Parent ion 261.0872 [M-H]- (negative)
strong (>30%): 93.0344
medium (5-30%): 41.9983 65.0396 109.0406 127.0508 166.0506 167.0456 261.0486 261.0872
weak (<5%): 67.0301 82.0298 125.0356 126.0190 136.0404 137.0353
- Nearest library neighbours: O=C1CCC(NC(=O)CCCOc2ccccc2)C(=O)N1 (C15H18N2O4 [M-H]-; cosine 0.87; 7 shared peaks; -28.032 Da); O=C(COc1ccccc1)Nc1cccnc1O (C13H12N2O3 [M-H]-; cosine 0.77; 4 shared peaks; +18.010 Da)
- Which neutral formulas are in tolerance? C8H15ClN6O2 (-0.1 ppm), C10H18ClF3O2 (-1.0 ppm), C11H16F2N2OS (-2.5 ppm), C13H14N2O4 (-3.4 ppm); 10 CHNOPSFCl formulas within 5 ppm
- Which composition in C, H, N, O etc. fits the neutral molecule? C13H14N2O4
- Exercise: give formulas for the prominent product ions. 167.0456 C7H7N2O3-; 137.0353 C6H5N2O2-; 127.0508 C5H7N2O2-; 109.0406 C5H5N2O-; 93.0344 C6H5O-; 82.0298 C4H4NO-; 65.0396 C5H5-; 41.9983 CNO-
- IHD? 8
- Structure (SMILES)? O=C1CCC(NC(=O)COc2ccccc2)C(=O)N1
- MS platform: Orbitrap ID-X, MSn scans merged into one pseudo-MS2
- CE: merged NCE 20/30/40/60
